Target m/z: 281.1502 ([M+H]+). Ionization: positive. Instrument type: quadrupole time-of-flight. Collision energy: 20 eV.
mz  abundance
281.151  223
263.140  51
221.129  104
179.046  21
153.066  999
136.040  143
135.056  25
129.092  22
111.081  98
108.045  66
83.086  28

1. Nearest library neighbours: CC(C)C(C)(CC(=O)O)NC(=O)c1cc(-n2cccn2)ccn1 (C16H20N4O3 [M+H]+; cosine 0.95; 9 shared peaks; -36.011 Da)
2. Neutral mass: 280.1423
3. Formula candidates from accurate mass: C14H26ClFS (+0.5 ppm), C14H20N2O4 (+2.2 ppm), C14H20F4O (-7.5 ppm), C11H24N2O4S (-9.8 ppm); 19 CHNOPSFCl formulas within 10 ppm
4. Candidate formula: C14H20N2O4
5. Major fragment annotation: 263.140 C14H19N2O3+; 221.129 C12H17N2O2+; 153.066 C7H9N2O2+; 136.040 C7H6NO2+; 111.081 C7H11O+; 108.045 C6H6NO+
6. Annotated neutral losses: H2O (water) to 263.140, C2H4O2 (acetic acid) to 221.129
7. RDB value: 6
8. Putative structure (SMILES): COc1ccnc(C(=O)NC(C)(CC(=O)O)C(C)C)c1
9. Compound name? 3-[(4-methoxypyridin-2-yl)formamido]-3,4-dimethylpentanoic acid
